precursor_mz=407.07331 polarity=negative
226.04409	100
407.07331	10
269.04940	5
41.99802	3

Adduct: [M-H]-
Neutral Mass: 408.0812
Formula: C21H17ClN4OS
Precursor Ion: C21H16ClN4OS-
Groups: amide, benzene ring, pyridine, thiophene, aryl chloride
Smiles: Nc1c(C(=O)NCCc2ccc(Cl)cc2)sc2nc(-c3ccncc3)ccc12
Instrument: Orbitrap ID-X
Collision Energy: merged NCE 20/30/60
